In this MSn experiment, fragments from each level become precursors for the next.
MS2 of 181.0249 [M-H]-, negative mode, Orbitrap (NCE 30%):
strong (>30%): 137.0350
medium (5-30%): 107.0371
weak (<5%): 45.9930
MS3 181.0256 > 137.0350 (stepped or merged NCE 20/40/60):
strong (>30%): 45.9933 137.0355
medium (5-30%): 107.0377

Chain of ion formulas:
C7H5N2O4- -(CO2)-> C6H5N2O2-
1. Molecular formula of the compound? C7H6N2O4
2. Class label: Benzenoids / Benzene and substituted derivatives
3. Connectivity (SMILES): Nc1ccc([N+](=O)[O-])cc1C(=O)O
4. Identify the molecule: 2-AMINO-5-NITROBENZOIC ACID
